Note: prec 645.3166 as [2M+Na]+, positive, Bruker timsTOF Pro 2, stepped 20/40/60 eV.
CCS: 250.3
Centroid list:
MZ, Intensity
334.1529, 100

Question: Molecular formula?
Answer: C18H21N3O2
Question: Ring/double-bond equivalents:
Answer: 10
